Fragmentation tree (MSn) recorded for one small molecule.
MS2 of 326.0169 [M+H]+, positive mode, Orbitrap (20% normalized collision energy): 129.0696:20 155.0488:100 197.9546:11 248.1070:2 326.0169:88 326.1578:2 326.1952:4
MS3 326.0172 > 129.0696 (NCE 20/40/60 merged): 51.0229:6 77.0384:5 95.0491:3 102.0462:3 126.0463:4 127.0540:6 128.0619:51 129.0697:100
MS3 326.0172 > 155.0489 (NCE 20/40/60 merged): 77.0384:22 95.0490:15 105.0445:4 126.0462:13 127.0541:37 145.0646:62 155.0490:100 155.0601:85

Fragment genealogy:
C17H13BrNO+ -(C7H4BrNO)-> C10H9+
C17H13BrNO+ -(C6H6BrN)-> C11H7O+
{"formula": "C17H12BrNO", "smiles": "O=C(Nc1ccccc1Br)c1cccc2ccccc12", "name": "N-(2-bromophenyl)naphthalene-1-carboxamide"}
